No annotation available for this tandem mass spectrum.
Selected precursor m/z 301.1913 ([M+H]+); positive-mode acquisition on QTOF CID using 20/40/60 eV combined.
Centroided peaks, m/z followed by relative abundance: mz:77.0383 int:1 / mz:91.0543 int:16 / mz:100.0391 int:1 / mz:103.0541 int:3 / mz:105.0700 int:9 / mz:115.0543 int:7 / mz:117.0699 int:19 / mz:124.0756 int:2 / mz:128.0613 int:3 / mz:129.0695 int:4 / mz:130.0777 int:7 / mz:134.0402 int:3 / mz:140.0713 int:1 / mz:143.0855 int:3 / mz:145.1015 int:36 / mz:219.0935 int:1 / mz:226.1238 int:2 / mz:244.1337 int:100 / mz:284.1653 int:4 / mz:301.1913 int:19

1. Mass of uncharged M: 300.1838
2. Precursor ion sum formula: C18H25N2O2+
3. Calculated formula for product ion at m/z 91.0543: C7H7+
4. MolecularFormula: C18H24N2O2
5. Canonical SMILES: CC1(C)NC(=O)CC1C(=O)N1CCCC1(C)c1ccccc1
6. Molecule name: 5,5-dimethyl-4-(2-methyl-2-phenylpyrrolidine-1-carbonyl)pyrrolidin-2-one
